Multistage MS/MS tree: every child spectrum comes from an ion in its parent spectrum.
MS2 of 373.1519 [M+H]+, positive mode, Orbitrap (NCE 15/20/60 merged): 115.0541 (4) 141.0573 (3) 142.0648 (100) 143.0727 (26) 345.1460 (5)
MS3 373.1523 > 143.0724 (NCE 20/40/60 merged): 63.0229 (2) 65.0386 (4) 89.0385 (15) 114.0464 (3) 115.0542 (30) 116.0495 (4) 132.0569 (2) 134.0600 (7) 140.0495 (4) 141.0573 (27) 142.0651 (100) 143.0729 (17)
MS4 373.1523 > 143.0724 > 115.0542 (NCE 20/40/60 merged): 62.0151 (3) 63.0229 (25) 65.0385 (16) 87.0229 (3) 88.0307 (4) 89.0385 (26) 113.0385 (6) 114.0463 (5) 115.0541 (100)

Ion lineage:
C19H17N8O+ -(C9H8N7O)-> C10H9N+ -(CH2N)-> C9H7+
Suggest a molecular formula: C19H16N8O
Which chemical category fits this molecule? Organoheterocyclic compounds / Quinolines and derivatives
SMILES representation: OCCn1cc(-c2cnc3nnn(Cc4ccc5ncccc5c4)c3n2)cn1
